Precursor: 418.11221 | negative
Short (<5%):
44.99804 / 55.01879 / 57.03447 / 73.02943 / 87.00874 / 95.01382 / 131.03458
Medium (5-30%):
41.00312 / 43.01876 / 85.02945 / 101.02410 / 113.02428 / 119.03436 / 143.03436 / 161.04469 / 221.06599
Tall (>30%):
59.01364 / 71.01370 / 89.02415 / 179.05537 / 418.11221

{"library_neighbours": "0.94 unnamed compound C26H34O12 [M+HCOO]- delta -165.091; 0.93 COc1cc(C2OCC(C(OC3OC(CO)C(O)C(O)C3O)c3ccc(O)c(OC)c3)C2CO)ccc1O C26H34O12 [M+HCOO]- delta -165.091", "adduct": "[M+Cl]-", "candidate_formulas": "C14H25NO11 (+0.1 ppm), C14H24F2N3O5P (+1.7 ppm), C15H27ClFN3O3S (-4.6 ppm); 49 CHNOPSFCl formulas within 5 ppm", "formula": "C14H25NO11", "fragments": "179.05537 C6H11O6-, 71.01370 C3H3O2-, 59.01364 C2H3O2-", "smiles": "CC(=O)NC1C(O)OC(CO)C(OC2OC(CO)C(O)C(O)C2O)C1O", "name": "N-acetyllactosamine", "instrument": "Orbitrap ID-X, MSn scans merged into one pseudo-MS2", "collision_energy": "NCE 20/30/40/60 merged"}
